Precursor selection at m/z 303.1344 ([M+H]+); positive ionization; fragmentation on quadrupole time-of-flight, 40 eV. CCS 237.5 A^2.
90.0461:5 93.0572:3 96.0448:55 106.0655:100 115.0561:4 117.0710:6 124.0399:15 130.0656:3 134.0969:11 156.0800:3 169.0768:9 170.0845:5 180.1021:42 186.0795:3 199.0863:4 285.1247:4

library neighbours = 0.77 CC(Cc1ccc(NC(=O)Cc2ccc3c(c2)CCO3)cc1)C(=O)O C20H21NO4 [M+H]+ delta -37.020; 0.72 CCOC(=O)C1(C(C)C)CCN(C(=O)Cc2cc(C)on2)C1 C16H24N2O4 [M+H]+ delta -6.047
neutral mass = 302.1267
formula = C16H18N2O4
fragments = 180.1021 C10H14NO2+, 134.0969 C9H12N+, 124.0399 C6H6NO2+, 106.0655 C7H8N+, 96.0448 C5H6NO+
rdbe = 9
groups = carboxylic acid, amide, benzene ring
smiles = Cc1cc(CC(=O)Nc2ccc(CC(C)C(=O)O)cc2)no1
